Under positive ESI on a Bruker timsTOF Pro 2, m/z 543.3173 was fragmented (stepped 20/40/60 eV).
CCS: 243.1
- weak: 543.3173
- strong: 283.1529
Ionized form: [2M+Na]+
Anyone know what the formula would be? C14H20N4O
